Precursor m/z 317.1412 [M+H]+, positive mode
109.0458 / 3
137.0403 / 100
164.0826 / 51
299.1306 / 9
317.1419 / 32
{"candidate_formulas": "C16H17FN4O2 (+1.2 ppm), C11H17F5N4O (+5.3 ppm), C16H26ClO2P (-6.2 ppm), C17H26Cl2O (-6.8 ppm), C18H20O5 (+9.0 ppm); 47 CHNOPSFCl formulas within 10 ppm", "formula": "C16H17FN4O2", "diagnostic_ions": "109.0458 = fluorobenzyl", "groups": "amide, lactam, benzene ring, pyrazole, aryl fluoride", "smiles": "Cc1cc(C(=O)NC2CCN(c3cnn(C)c3)C2=O)ccc1F", "instrument": "Bruker timsTOF Pro 2", "collision_energy": "20 eV", "ccs": "177.5"}
